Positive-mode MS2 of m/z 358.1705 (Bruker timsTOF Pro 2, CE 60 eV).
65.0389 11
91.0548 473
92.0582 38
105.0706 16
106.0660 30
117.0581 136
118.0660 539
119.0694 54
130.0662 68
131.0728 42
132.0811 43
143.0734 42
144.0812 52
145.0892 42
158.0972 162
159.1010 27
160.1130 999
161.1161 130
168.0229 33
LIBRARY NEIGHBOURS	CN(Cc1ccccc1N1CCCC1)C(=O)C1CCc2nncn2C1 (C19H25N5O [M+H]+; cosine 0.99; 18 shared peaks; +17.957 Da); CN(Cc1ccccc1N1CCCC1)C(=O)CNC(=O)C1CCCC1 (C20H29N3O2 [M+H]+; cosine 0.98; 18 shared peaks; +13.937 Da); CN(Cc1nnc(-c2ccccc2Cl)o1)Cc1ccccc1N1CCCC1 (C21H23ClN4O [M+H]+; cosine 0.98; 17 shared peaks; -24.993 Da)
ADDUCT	[M+H]+
FORMULA	C18H23N5OS
SMILES	CN(Cc1ccccc1N1CCCC1)C(=O)Nc1nnc(C2CC2)s1
